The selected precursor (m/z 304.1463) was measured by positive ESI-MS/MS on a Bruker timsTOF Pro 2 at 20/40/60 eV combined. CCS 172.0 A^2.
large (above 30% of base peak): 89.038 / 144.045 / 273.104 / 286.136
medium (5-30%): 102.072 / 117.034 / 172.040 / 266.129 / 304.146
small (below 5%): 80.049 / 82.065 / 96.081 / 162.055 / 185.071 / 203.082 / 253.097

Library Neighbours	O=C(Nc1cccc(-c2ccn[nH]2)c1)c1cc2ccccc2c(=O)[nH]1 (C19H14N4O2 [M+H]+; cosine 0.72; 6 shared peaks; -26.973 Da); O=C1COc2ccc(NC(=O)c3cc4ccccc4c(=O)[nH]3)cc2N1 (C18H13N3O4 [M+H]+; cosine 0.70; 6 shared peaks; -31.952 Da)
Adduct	[M+H]+
Candidate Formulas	C18H22ClNO (+0.1 ppm), C17H22NO2P (+0.7 ppm), C16H18FN3O2 (+2.4 ppm), C8H23ClFN7S (-5.9 ppm), C11H24F2NO4P (-6.9 ppm); 27 CHNOPSFCl formulas within 10 ppm
Formula	C16H18FN3O2
Fragments	286.136 C16H17FN3O+, 273.104 C15H14FN2O2+, 172.040 C10H6NO2+, 144.045 C9H6NO+, 102.072 C5H9FN+, 82.065 C5H8N+
Smiles	CNCC1CC(F)CN1C(=O)c1cc2ccccc2c(=O)[nH]1
